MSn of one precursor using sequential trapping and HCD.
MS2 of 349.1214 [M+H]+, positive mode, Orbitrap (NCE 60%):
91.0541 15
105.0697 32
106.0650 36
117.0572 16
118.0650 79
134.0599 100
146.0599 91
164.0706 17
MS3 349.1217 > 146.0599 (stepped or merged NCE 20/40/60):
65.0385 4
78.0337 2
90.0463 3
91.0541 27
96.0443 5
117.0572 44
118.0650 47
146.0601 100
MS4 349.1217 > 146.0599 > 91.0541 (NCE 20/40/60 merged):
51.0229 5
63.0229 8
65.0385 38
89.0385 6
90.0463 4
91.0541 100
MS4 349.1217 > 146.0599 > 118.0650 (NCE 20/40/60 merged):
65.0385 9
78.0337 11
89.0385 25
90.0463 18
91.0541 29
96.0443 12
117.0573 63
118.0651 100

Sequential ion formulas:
C17H21N2O4S+ -(C8H13NO3S)-> C9H8NO+ -(C2HNO)-> C7H7+
C17H21N2O4S+ -(C8H13NO3S)-> C9H8NO+ -(CO)-> C8H8N+
formula: C17H20N2O4S
smiles: Cc1ccc(C)c(S(=O)(=O)NCC(Cc2ccccn2)C(=O)O)c1
